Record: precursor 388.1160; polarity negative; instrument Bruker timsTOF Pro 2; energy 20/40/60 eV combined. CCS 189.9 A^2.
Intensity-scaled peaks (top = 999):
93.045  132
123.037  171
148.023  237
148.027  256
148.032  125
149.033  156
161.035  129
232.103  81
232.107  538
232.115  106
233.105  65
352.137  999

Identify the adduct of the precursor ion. [M+Cl]-
Q: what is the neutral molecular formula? C16H18F3N5O
Peak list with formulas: 352.137 C16H17F3N5O-; 232.107 C10H13F3N3-; 149.033 C5H4F3N2-
Give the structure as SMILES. CN(CC1CCc2nc(C(F)(F)F)cn2C1)C(=O)Nc1cccnc1
